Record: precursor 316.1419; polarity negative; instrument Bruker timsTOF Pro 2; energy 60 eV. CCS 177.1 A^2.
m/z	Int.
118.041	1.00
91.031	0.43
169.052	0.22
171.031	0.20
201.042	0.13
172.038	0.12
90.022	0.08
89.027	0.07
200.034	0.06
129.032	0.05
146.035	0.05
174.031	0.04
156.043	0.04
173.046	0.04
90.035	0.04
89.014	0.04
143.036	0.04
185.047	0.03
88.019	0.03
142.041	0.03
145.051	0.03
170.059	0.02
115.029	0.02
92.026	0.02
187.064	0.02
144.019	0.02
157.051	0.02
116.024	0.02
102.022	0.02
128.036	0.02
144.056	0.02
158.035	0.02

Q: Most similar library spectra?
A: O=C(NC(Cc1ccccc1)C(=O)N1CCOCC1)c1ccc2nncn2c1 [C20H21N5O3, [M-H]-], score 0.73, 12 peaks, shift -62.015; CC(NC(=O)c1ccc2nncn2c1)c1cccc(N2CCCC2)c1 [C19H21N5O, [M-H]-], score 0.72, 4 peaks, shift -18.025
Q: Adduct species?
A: [M-H]-
Q: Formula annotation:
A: C15H19N5O3
Q: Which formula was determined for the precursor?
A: C15H18N5O3-
Q: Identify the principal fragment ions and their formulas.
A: 171.031 C8H3N4O-, 169.052 C9H5N4-, 118.041 C6H4N3-
Q: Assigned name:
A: N-[1-(morpholin-4-yl)-1-oxobutan-2-yl]-[1,2,4]triazolo[4,3-a]pyridine-6-carboxamide
Q: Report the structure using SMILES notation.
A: CCC(NC(=O)c1ccc2nncn2c1)C(=O)N1CCOCC1
